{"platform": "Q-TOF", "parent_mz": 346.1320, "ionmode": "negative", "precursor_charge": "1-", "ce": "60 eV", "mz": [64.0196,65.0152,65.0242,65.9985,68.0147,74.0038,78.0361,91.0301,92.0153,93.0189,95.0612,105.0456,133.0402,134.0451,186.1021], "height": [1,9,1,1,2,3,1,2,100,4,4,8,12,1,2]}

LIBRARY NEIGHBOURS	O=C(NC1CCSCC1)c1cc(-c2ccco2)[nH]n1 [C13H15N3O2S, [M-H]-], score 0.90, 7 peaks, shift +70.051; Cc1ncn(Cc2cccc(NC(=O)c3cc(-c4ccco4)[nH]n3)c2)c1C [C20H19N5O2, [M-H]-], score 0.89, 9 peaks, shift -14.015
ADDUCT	[M-H]-
NEUTRAL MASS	347.1382
FORMULA	C19H17N5O2
FRAGMENTS	133.0402 C7H5N2O-, 105.0456 C6H5N2-, 65.0152 C3HN2-
SMILES	Cc1cc(C)n(-c2cccc(NC(=O)c3cc(-c4ccco4)[nH]n3)c2)n1
